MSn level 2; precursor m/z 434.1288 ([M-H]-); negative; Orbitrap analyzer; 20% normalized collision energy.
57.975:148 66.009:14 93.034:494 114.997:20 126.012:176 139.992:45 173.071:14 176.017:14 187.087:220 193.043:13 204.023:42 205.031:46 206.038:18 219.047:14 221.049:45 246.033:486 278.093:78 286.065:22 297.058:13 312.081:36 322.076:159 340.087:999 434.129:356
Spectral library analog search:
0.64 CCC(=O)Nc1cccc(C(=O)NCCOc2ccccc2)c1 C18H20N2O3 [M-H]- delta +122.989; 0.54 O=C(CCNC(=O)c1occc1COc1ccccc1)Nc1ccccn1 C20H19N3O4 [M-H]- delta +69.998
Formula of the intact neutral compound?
C22H21N5O3S
Exercise: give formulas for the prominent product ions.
340.087 C16H14N5O2S-, 322.076 C16H12N5OS-, 246.033 C11H8N3O2S-, 204.023 C9H6N3OS-, 93.034 C6H5O-
Which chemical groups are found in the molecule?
ketone; thioether; benzene ring; pyrazole
Tentative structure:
c1(OCc2nc(SCC(=O)c3c(C)n(C)n(-c4ccccc4)c3=O)n[nH]2)ccccc1
